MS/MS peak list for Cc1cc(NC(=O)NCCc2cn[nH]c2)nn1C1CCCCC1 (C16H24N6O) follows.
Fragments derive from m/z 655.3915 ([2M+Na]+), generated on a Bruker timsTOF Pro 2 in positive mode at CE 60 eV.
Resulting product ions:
abundant at m/z 339.1883.
less abundant at m/z 151.0838.
low abundance at m/z 76.0195	150.1410.
Ion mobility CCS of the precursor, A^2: 259.6
